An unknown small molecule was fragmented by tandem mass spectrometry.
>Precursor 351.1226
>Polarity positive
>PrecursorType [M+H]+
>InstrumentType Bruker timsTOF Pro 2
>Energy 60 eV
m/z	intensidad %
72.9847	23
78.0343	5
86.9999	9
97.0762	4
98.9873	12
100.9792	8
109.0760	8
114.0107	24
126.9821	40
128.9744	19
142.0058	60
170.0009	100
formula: C16H19ClN4O3
rdbe: 9
groups: amide, methoxy, pyridine, pyrazole, aryl chloride
name: 5-chloro-N-[(2R,3S)-2-(1,5-dimethyl-1H-pyrazol-4-yl)oxolan-3-yl]-6-methoxypyridine-3-carboxamide
smiles: O(C)c1ncc(C(=O)NC2CCOC2c2cnn(C)c2C)cc1Cl
